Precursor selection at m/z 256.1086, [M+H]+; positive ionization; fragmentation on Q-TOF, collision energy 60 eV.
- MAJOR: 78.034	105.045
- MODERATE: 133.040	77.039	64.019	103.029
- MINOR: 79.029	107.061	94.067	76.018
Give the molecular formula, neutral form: C14H13N3O2. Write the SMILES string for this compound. Cc1cccc(O)c1NC(=O)c1cc(C#N)cn1C.
